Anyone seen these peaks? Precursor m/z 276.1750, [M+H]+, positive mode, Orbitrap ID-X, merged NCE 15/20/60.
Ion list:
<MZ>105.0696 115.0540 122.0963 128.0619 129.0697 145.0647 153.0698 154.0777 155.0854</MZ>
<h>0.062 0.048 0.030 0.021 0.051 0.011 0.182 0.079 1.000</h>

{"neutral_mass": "275.1674", "fragments": "155.0854 C12H11+, 154.0777 C12H10+, 153.0698 C12H9+, 129.0697 C10H9+, 122.0963 C8H12N+, 115.0540 C9H7+, 105.0696 C8H9+", "formula": "C20H21N", "rdbe": "11", "groups": "secondary amine, benzene ring", "smiles": "C(C)(NC(C)c1ccccc1)c1cccc2ccccc12"}
